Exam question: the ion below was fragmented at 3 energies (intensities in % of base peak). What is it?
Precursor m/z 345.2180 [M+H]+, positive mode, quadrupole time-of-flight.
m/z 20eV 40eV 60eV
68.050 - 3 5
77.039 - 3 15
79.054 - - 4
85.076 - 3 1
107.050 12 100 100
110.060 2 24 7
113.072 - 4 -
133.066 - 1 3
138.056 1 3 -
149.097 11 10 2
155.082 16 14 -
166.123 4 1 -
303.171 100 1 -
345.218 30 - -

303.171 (C17H23N2O3+) is most intense at low collision energy but is overtaken by 107.050 (C7H7O+) at high collision energy.
{"fragments": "303.171 C17H23N2O3+, 155.082 C7H11N2O2+, 149.097 C10H13O+, 110.060 C6H8NO+, 107.050 C7H7O+, 77.039 C6H5+", "formula": "C20H28N2O3", "smiles": "Cc1noc(C)c1CC(=O)NC(C)CCc1ccc(OC(C)C)cc1"}
